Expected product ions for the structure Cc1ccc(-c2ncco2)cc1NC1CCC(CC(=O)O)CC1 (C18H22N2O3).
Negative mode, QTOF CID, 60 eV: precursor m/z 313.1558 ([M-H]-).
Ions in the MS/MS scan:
Intense (30-100%)	131.0617 68.0152
Moderate (5-30%)	173.0755 155.0642 142.0497 132.0453
Collision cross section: 184.2
